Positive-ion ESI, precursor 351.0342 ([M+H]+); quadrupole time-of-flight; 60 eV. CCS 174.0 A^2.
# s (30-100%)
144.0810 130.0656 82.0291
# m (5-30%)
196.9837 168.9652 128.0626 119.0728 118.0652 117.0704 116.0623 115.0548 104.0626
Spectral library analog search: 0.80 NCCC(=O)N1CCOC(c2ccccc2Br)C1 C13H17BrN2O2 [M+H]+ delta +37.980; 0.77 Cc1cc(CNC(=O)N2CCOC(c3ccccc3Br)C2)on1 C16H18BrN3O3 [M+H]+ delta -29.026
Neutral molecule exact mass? 350.0266
Formula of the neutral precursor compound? C15H15BrN2O3
Compound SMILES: O=C(Cc1ccon1)N1CCOC(c2cccc(Br)c2)C1
